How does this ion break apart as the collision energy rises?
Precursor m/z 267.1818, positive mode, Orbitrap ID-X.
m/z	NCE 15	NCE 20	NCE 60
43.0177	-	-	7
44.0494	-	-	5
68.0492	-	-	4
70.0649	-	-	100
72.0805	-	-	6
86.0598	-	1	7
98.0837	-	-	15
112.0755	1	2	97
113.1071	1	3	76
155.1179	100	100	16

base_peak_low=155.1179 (C8H15N2O+); base_peak_high=70.0649 (C4H8N+)
- PRECURSOR_TYPE: [M+H]+
- Which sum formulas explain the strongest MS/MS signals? 155.1179 C8H15N2O+, 113.1071 C6H13N2+, 112.0755 C6H10NO+, 98.0837 C5H10N2+, 70.0649 C4H8N+
- Elemental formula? C13H22N4O2
- SMILES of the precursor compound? CC(=O)N1CCN(C(C)c2nc(C(C)C)no2)CC1
